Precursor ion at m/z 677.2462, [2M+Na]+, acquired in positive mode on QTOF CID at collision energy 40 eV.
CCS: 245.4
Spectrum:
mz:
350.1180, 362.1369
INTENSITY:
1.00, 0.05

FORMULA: C16H19F2NO4
